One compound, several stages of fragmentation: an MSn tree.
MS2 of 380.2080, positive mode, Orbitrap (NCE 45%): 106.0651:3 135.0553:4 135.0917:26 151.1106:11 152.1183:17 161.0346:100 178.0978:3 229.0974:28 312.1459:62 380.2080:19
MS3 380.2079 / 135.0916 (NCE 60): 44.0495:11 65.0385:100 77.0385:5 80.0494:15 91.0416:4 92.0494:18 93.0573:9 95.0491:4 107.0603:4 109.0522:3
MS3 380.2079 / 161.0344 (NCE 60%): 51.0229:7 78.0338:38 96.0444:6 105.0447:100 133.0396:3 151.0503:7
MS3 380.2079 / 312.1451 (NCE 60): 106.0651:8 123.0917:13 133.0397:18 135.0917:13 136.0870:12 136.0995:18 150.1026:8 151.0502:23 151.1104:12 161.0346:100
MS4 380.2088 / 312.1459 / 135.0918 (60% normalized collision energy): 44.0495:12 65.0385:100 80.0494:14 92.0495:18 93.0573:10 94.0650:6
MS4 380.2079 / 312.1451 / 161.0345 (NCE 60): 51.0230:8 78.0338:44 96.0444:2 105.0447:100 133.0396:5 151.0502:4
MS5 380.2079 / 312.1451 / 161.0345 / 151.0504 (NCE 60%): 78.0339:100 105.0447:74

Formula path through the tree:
C21H26N5O2+, minus C13H15N3O2 gives C8H11N2+
C21H26N5O2+, minus C13H21N3 gives C8H5N2O2+
C21H26N5O2+, minus C5H8 gives C16H18N5O2+, minus C8H7N3O2 gives C8H11N2+
C21H26N5O2+, minus C5H8 gives C16H18N5O2+, minus C8H13N3 gives C8H5N2O2+
{"adduct": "[M+H]+", "formula": "C21H25N5O2", "smiles": "CN(C)c1cc(CNC(=O)c2ccc3c(c2)[nH]c(=O)n3C2CCCC2)ccn1"}
